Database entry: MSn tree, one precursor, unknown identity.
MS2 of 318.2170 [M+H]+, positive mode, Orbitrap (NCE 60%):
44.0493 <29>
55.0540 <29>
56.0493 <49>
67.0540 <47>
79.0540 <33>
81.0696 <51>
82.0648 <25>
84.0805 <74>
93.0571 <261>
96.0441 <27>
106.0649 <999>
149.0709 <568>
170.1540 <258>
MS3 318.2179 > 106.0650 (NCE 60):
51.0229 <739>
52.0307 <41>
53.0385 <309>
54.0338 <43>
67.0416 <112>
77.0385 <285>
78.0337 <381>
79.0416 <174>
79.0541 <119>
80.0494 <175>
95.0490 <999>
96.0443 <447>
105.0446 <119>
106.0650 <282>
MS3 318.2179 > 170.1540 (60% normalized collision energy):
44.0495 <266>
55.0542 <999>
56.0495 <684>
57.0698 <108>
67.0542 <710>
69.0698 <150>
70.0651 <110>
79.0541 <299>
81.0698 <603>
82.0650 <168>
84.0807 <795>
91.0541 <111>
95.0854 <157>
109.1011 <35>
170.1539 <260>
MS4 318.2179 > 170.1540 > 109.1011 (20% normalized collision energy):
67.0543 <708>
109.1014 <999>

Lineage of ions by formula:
C18H28N3O2+ -(C11H20N2O2)-> C7H8N+
C18H28N3O2+ -(C8H8N2O)-> C10H20NO+ -(C2H7NO)-> C8H13+
- Which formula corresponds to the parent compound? C18H27N3O2
- Structure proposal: O=C(NCCc1cccnc1)N1CCC(C2CCOCC2)CC1
